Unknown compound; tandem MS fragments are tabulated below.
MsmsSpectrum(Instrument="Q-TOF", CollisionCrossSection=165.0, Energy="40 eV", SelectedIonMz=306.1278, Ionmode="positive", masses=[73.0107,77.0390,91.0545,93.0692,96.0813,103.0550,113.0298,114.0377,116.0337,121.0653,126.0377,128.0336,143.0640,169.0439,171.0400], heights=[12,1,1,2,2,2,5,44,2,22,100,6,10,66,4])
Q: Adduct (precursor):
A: [M+H]+
Q: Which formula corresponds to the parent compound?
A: C15H19N3O2S
Q: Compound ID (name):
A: 1-[2-(4-hydroxyphenyl)ethyl]-3-[2-(5-methyl-1,3-thiazol-2-yl)ethyl]urea
Q: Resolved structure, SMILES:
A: Cc1cnc(CCNC(=O)NCCc2ccc(O)cc2)s1
